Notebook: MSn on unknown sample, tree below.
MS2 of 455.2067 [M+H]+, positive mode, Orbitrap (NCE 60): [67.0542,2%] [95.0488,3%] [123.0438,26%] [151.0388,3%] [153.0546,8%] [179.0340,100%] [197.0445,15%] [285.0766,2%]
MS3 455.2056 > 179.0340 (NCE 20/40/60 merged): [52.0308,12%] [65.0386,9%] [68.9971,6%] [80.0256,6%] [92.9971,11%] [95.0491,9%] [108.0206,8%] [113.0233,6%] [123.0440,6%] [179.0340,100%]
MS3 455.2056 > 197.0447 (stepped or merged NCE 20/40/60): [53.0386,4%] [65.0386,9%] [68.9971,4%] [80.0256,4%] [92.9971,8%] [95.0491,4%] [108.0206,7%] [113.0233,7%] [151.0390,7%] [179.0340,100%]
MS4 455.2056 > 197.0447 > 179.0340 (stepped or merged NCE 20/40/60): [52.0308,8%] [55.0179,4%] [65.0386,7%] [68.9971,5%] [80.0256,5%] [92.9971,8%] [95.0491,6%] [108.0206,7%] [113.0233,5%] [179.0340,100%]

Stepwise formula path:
C26H31O7+ -(C17H24O3)-> C9H7O4+
C26H31O7+ -(C17H22O2)-> C9H9O5+ -(H2O)-> C9H7O4+
Assigned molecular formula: C26H30O7. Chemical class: Phenylpropanoids and polyketides > Flavonoids > Flavans. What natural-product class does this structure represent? Shikimates and Phenylpropanoids / Flavonoids. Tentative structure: c12c(CC(CC=C(C)C)C(=C)C)c(O)cc(OC)c1C(=O)C(O)C(c1ccc(O)cc1O)O2. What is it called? Kushenol I.
